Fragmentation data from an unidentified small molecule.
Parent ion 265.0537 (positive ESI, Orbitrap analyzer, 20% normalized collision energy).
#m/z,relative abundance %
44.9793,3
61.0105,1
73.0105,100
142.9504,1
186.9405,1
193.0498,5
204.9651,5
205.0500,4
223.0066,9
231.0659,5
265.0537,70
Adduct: [M+H]+
Formula: C13H12O4S
Smiles: Oc1cc(OCC2CS2)cc2oc(C)cc(=O)c12
Name: HSP27 inhibitor J2
